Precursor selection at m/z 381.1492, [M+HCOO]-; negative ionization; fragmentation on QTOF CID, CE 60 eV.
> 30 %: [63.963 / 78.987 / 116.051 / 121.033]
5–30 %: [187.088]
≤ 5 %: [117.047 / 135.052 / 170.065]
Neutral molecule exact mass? 336.1508. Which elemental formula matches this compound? C17H24N2O3S. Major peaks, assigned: 116.051 C8H6N-, 78.987 CH3O2S-, 63.963 O2S-. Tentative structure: CC(C)(C)S(=O)(=O)CCNC(=O)CCn1ccc2ccccc21. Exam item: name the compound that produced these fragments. 3-(1H-indol-1-yl)-N-[2-(2-methylpropane-2-sulfonyl)ethyl]propanamide.
